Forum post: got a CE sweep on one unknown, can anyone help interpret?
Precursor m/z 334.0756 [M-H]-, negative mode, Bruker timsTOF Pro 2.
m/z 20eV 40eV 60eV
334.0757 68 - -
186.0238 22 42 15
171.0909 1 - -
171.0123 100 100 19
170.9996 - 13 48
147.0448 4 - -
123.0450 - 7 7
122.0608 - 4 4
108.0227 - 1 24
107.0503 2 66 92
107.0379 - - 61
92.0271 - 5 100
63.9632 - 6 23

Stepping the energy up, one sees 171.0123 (C7H7O3S-) lose its lead to 92.0271 (C6H4O-).
Main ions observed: 186.0238 C7H8NO3S-; 171.0123 C7H7O3S-; 170.9996 C6H5NO3S-; 107.0503 C7H7O-; 92.0271 C6H4O-; 63.9632 O2S-
Identify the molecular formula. C16H17NO5S
Which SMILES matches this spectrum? COc1cccc(S(=O)(=O)NC(Cc2ccccc2)C(=O)O)c1
